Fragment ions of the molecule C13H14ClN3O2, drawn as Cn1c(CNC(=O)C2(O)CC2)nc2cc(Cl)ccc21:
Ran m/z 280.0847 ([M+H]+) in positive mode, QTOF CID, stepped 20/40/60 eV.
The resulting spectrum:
**Major (>30%)** 179.0377 [C9H8ClN2+], 280.0854 [C13H15ClN3O2+]
**Moderate (5-30%)** 137.0033, 144.0686 [C9H8N2+], 196.0643 [C9H11ClN3+]
**Minor (<5%)** 98.9999, 111.0001, 117.0579, 126.0112, 143.0609 [C9H7N2+], 163.0072 [C8H4ClN2+], 164.0143, 234.0800 [C12H13ClN3+], 262.0749 [C13H13ClN3O+]
